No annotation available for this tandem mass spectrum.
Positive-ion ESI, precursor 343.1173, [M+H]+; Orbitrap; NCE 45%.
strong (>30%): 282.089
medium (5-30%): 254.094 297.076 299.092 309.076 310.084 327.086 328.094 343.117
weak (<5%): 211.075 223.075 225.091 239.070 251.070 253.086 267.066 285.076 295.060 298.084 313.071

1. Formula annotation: C19H18O6
2. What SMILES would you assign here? COc1ccc(-c2oc3cc(OC)cc(OC)c3c(=O)c2OC)cc1
3. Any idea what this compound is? Tetramethylkaempferol
